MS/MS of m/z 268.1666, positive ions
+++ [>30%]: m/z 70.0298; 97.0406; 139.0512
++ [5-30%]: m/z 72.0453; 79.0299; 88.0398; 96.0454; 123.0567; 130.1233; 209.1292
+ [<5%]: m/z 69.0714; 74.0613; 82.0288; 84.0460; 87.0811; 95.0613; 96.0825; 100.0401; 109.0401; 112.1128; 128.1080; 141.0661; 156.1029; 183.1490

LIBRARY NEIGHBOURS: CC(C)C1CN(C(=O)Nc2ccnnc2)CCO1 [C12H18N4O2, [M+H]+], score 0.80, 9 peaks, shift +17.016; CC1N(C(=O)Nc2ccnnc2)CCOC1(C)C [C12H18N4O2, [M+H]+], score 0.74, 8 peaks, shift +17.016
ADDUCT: [M+H]+
NEUTRAL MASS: 267.1583
CANDIDATE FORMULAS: C13H21N3O3 (+3.9 ppm), C11H23F2N3S (+4.7 ppm), C13H21F4N (-6.3 ppm), C8H22ClN7O (+7.1 ppm), C8H19F2N7O (-9.7 ppm); 11 CHNOPSFCl formulas within 10 ppm
FORMULA: C13H21N3O3
FRAGMENTS: 139.0512 C6H7N2O2+; 97.0406 C4H5N2O+; 70.0298 C3H4NO+
SMILES: CCCC1CN(C(=O)NCc2cnc(C)o2)CCO1
INSTRUMENT: Bruker timsTOF Pro 2
COLLISION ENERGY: 40 eV
